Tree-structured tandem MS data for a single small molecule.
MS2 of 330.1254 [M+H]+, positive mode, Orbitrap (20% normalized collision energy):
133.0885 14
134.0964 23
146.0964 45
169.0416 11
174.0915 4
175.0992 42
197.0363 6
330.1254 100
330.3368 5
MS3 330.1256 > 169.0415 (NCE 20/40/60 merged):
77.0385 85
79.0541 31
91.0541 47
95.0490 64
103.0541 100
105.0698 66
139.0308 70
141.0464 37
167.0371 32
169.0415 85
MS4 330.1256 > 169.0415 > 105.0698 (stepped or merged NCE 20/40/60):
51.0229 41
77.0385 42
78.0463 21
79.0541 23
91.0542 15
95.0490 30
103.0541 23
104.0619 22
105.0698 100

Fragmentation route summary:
C19H21ClNO2+ -(C10H11NO)-> C9H10ClO+ -(CHClO)-> C8H9+
1. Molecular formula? C19H20ClNO2
2. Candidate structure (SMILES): Cc1cc(OCC(=O)N2c3ccccc3CC2C)cc(C)c1Cl
